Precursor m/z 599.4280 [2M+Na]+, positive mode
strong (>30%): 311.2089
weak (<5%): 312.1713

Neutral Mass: 288.2202
Formula: C18H28N2O
Precursor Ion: C36H56N4NaO2+
Instrument: Bruker timsTOF Pro 2
Collision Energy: 20/40/60 eV combined
Ccs: 242.9
